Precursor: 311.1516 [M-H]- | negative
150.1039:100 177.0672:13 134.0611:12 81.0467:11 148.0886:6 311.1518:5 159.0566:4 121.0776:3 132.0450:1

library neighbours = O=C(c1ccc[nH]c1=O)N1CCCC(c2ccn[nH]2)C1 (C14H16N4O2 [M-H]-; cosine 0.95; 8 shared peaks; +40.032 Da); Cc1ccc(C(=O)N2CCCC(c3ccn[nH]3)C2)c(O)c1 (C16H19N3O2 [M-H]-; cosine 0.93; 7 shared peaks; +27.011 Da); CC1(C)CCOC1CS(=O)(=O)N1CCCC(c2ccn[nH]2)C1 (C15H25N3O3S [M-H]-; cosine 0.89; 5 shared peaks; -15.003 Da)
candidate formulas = C17H20N4O2 (+0.8 ppm), C9H24N6O4S (+2.9 ppm), C12H20F4N4O (+5.0 ppm); 31 CHNOPSFCl formulas within 10 ppm
formula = C17H20N4O2
fragments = 177.0672 C9H9N2O2-, 150.1039 C8H12N3-, 148.0886 C8H10N3-, 134.0611 C8H8NO-, 81.0467 C4H5N2-
smiles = O=C(c1ccc(C2CC2)nc1O)N1CCCC(c2ccn[nH]2)C1
instrument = Bruker timsTOF Pro 2
collision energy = 40 eV
ccs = 177.2
